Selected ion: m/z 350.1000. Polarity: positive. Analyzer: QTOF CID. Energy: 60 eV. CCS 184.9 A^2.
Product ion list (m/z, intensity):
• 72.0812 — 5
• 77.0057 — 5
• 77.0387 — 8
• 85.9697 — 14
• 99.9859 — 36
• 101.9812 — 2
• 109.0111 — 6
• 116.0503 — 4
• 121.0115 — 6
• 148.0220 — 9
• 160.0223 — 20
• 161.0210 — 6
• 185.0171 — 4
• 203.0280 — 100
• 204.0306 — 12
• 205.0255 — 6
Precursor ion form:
[M+H]+
MolecularFormula:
C16H19N3O2S2
Structure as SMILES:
O=C(Nc1cc(-c2ccccc2)ns1)N1CCS(=O)C(C)(C)C1
